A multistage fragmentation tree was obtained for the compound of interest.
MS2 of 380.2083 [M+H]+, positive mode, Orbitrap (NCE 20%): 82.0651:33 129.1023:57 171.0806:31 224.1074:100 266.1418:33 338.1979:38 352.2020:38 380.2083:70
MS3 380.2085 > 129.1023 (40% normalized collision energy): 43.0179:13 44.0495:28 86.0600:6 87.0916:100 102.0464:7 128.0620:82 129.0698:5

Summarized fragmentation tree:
C21H26N5O2+ -(C15H13N3O)-> C6H13N2O+
Question: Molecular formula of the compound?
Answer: C21H25N5O2
Question: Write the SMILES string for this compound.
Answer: CC(=O)N1CCN(Cc2cn(CCOc3cccc4ccccc34)nn2)CC1
